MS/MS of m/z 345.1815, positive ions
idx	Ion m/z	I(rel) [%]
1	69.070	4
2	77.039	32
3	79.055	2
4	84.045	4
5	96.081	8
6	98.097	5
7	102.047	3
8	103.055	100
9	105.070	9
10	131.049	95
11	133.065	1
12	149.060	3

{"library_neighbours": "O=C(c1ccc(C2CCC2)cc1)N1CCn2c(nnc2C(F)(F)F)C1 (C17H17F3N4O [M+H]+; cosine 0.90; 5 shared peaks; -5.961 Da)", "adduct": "[M+H]+", "formula": "C19H24N2O4", "diagnostic_ions": "77.039 = phenyl", "groups": "carboxylic acid; amide; lactam; benzene ring", "smiles": "O=C(O)c1ccc(CCNC(=O)C2CC(=O)N(C3CCCC3)C2)cc1", "instrument": "Bruker timsTOF Pro 2", "collision_energy": "60 eV", "ccs": "176.4"}
